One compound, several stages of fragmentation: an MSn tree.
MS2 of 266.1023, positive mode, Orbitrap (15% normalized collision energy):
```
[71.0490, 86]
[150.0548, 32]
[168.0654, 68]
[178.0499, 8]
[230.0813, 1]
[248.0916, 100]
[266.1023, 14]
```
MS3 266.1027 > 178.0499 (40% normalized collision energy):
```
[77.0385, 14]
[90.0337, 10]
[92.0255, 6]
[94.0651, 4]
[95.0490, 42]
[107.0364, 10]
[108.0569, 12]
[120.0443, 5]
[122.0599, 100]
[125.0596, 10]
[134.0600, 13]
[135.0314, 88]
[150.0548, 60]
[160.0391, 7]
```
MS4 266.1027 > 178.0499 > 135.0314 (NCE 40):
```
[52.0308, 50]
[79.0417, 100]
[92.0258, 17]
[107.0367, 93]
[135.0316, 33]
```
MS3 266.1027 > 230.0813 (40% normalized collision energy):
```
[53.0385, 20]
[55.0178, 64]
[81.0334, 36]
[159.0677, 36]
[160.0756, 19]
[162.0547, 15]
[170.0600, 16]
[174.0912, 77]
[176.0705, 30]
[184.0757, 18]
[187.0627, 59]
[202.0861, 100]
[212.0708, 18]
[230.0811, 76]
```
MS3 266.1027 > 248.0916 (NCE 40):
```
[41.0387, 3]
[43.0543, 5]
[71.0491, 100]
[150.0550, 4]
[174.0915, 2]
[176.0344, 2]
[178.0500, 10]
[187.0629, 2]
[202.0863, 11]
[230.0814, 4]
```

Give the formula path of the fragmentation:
C13H16NO5+ -(C4H8O2)-> C9H8NO3+ -(C2H3O)-> C7H5NO2+
C13H16NO5+ -(H4O2)-> C13H12NO3+
C13H16NO5+ -(H2O)-> C13H14NO4+
Adduct: [M+H]+
Formula: C13H15NO5
Name: 5-methoxy-2-[(2S)-oxolane-2-amido]benzoic acid
Smiles: O=C(Nc1ccc(OC)cc1C(=O)O)C1CCCO1
